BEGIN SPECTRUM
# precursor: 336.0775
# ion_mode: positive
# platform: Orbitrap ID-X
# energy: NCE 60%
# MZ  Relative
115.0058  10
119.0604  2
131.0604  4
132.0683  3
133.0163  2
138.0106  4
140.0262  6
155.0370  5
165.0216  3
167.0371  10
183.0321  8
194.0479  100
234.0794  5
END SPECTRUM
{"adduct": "[M+H]+", "neutral_mass": "335.0705", "formula": "C15H15Cl2N5", "fragments": "194.0479 C9H9ClN3+, 167.0371 C8H8ClN2+, 115.0058 C4H4ClN2+", "smiles": "Cc1nc(N2CC(Cn3cc(Cl)cn3)C2)c(C#N)c(C)c1Cl"}
